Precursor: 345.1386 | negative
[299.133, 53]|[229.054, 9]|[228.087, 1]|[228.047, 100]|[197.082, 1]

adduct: [M+HCOO]-
candidate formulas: C15H22ClFN2O (-0.2 ppm), C14H22FN2O2P (+0.3 ppm), C16H20N4S (-1.6 ppm), C17H26Cl2 (-2.5 ppm), C15H24O4S (+2.9 ppm); 14 CHNOPSFCl formulas within 5 ppm
formula: C16H20N4S
smiles: CC(C)CCSc1nnc(-c2c[nH]c3ccccc23)n1C
instrument: Orbitrap ID-X
collision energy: NCE 30
